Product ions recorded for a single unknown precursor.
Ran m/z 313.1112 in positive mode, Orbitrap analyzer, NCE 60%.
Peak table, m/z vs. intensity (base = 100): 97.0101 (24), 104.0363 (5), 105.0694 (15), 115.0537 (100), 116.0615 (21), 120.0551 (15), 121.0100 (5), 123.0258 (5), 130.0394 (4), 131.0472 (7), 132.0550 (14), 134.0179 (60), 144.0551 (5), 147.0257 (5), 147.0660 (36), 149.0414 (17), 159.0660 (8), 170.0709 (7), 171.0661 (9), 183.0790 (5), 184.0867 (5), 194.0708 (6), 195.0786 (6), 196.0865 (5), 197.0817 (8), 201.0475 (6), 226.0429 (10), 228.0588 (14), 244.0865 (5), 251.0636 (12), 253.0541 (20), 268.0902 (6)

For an [M+H]+ ion, the uncharged species has mass 313.1112 - 1.0073 = 312.1039 Da.
23 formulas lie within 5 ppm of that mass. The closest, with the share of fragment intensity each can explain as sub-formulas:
C13H14F2N4O3 +1.7 ppm, 64%
C16H16N4OS -1.8 ppm, 99%
C8H18ClFN8S -2.7 ppm, 65%
C9H13FN10S +3.2 ppm, 95%
Fragment-based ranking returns C16H16N4OS; error = -1.8 ppm, RDBE = 11.
With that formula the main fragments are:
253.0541 C13H9N4S+, loss of C3H8O
149.0414 C9H9S+, loss of C7H8N4O
147.0660 C7H7N4+, loss of C9H10OS
134.0179 C8H6S+, loss of C8H11N4O
97.0101 C5H5S+, loss of C11H12N4O
Give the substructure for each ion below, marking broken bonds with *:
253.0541 *C(*)(CNc1ncnc2ncccc12)c1cccs1
149.0414 *CC(*)(c1cccs1)C1CC1
147.0660 *Nc1ncnc2ncccc12
134.0179 *C(*)(c1cccs1)C1CC1
Our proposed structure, OC(CNc1ncnc2ncccc12)(c1cccs1)C1CC1, matches the formula C16H16N4OS.
Stereochemistry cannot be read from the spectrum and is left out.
